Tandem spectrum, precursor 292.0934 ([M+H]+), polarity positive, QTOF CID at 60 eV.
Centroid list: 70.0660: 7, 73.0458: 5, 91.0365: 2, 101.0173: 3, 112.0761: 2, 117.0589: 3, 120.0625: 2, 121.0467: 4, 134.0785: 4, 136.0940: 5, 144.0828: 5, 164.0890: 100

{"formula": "C11H15F2N3O2S", "smiles": "CC1(C(F)F)CN(CC(=O)Nc2nccs2)CCO1"}
